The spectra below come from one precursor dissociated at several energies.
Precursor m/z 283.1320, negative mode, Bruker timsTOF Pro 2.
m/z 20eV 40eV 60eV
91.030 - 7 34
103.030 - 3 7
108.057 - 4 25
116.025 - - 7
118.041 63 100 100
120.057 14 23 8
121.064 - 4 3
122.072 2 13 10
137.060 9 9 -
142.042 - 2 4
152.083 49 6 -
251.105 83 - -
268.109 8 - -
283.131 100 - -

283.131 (C14H15N6O-) rules the low-energy spectrum, and 118.041 (C6H4N3-) rules the high-energy one.
1. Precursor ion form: [M-H]-
2. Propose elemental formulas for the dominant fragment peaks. 251.105 C13H11N6-; 152.083 C7H10N3O-; 122.072 C6H8N3-; 120.057 C6H6N3-; 118.041 C6H4N3-; 108.057 C5H6N3-; 91.030 C5H3N2-
3. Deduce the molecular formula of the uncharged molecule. C14H16N6O
4. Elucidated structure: COC1CC(c2nc(C)n[nH]2)N(c2ccc(C#N)nc2)C1
5. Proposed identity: 5-[(2S,4R)-4-methoxy-2-(3-methyl-1H-1,2,4-triazol-5-yl)pyrrolidin-1-yl]pyridine-2-carbonitrile
